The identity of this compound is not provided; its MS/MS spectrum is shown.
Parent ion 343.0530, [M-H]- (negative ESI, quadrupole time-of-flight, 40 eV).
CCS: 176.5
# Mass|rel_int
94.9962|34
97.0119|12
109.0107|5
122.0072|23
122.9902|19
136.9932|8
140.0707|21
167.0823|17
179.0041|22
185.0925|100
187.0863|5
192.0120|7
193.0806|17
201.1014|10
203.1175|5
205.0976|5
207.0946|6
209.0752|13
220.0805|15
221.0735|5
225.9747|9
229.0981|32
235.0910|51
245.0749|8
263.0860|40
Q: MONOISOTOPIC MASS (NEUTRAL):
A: 344.0598
Q: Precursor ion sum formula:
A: C14H16ClN2O4S-
Q: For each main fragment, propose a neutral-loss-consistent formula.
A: 263.0860 C13H15N2O2S-; 235.0910 C12H15N2OS-; 185.0925 C8H13N2O3-; 167.0823 C8H11N2O2-; 140.0707 C7H10NO2-; 122.9902 C6H3OS-; 122.0072 C6H4NS-; 94.9962 C5H3S-
Q: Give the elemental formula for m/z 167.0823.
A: C8H11N2O2-
Q: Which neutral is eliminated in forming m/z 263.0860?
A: CHClO2
Q: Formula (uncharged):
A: C14H17ClN2O4S
Q: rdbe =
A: 7
Q: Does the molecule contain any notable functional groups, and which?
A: carboxylic acid; amide; lactam; thiophene; aryl chloride
Q: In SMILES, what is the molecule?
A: O=C(O)CN1CCCCC(NC(=O)Cc2ccc(Cl)s2)C1=O
